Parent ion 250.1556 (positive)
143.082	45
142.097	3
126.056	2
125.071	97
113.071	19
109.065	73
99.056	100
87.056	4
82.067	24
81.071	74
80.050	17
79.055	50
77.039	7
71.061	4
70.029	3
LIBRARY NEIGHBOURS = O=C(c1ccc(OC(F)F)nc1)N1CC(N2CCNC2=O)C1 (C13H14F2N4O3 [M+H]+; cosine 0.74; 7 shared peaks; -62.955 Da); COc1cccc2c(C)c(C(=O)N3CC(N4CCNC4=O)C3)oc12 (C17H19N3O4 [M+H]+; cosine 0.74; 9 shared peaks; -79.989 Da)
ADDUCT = [M+H]+
CANDIDATE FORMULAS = C13H19N3O2 (+2.4 ppm), C11H24NO3P (-4.2 ppm), C12H24ClNO2 (-4.9 ppm); 5 CHNOPSFCl formulas within 10 ppm
FORMULA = C13H19N3O2
FRAGMENTS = 125.071 C6H9N2O+; 113.071 C5H9N2O+; 109.065 C7H9O+; 99.056 C4H7N2O+; 82.067 C5H8N+; 81.071 C6H9+; 80.050 C5H6N+; 79.055 C6H7+
SMILES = C1CN(C2CN(C(=O)C3C4CCCC43)C2)C(=O)N1
INSTRUMENT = Bruker timsTOF Pro 2
COLLISION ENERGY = 40 eV
CCS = 158.2
